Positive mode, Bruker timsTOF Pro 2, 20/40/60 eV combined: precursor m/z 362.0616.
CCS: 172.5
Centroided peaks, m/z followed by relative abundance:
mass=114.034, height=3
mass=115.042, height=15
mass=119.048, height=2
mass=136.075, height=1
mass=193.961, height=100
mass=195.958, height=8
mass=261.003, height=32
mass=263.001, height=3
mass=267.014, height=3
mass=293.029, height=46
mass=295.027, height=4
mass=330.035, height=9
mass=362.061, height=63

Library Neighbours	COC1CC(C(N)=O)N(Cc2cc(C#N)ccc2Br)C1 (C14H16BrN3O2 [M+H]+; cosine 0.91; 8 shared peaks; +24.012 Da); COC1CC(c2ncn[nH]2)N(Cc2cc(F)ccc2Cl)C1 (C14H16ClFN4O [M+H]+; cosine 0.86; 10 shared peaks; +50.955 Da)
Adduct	[M+H]+
Neutral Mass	361.0538
Formula	C15H16BrN5O
Name	3-bromo-4-{[(2S,4R)-4-methoxy-2-(1H-1,2,4-triazol-5-yl)pyrrolidin-1-yl]methyl}benzonitrile
Smiles	COC1CC(c2ncn[nH]2)N(Cc2ccc(C#N)cc2Br)C1
